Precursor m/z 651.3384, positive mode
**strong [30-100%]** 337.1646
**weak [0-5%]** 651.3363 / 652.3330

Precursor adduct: [2M+Na]+. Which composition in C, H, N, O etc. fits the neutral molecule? C17H22N4O2. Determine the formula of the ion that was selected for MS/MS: C34H44N8NaO4+. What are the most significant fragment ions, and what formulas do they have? 337.1646 C17H22N4NaO2+. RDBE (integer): 9. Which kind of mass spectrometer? Bruker timsTOF Pro 2. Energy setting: 20 eV. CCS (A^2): 252.3.
